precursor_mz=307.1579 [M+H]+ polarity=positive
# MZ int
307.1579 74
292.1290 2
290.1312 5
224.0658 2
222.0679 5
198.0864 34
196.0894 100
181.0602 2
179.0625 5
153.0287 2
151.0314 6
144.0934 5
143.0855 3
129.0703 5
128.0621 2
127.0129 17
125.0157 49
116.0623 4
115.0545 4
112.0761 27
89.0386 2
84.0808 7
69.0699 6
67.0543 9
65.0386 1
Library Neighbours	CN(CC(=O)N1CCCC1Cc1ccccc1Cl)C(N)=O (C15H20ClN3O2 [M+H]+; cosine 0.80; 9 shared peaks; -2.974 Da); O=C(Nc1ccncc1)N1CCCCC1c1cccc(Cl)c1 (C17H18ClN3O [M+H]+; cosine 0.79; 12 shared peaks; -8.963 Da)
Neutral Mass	306.1499
Candidate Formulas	C17H23ClN2O (+2.4 ppm), C10H20ClFN8 (+7.4 ppm), C18H18N4O (+8.4 ppm), C14H27ClN2OS (-8.6 ppm), C10H19F5N4O (+8.9 ppm); 28 CHNOPSFCl formulas within 10 ppm
Formula	C17H23ClN2O
Fragments	196.0894 C11H15ClN+, 125.0157 C7H6Cl+, 112.0761 C6H10NO+
Smiles	NC1CCC(C(=O)N2CCCC2Cc2ccccc2Cl)C1
Instrument	Bruker timsTOF Pro 2
Collision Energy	20/40/60 eV combined
Ccs	167.3
